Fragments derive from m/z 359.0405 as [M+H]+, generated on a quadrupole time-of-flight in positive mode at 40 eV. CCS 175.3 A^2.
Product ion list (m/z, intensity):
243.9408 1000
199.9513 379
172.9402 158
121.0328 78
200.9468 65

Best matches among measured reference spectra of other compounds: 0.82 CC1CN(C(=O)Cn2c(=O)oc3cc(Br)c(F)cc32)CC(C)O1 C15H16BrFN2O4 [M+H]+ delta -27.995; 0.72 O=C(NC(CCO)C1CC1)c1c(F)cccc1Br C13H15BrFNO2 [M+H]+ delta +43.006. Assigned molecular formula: C14H16BrFN2O3. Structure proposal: CC(C)C(C)NC(=O)Cn1c(=O)oc2cc(Br)c(F)cc21. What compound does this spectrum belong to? 2-(6-bromo-5-fluoro-2-oxo-2,3-dihydro-1,3-benzoxazol-3-yl)-N-(3-methylbutan-2-yl)acetamide.
